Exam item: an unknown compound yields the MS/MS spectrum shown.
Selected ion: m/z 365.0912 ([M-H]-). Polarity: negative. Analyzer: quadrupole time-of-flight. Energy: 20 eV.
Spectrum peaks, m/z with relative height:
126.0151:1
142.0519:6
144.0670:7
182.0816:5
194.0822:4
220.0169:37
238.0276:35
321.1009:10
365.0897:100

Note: [M-H]- assumed; M = 365.0912 + 1.0073 = 366.0985 Da.
138 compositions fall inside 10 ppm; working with C17H19ClN2O5 (+0.6 ppm; RDBE 9).
Fragment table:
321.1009 C16H18ClN2O3-, loss of carbon dioxide (CO2)
220.0169 C11H7ClNO2-, loss of C6H11NO3
194.0822 C10H12NO3-, loss of C7H6ClNO2
182.0816 C9H12NO3-, loss of C8H6ClNO2
144.0670 C6H10NO3-, loss of C11H8ClNO2
142.0519 C6H8NO3-, loss of C11H10ClNO2
Substructures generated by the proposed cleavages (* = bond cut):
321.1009 *CC1CN(C(=O)C2CC(=O)N(c3ccccc3Cl)C2)CCO1
220.0169 *C(=O)C1CC(=O)N(c2ccccc2Cl)C1
144.0670 *N1CCOC(CC(=O)O)C1
142.0519 *N1CCOC(CC(=O)O)C1
We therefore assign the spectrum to C(=O)(O)CC1CN(C(=O)C2CC(=O)N(c3ccccc3Cl)C2)CCO1, a compound of formula C17H19ClN2O5.
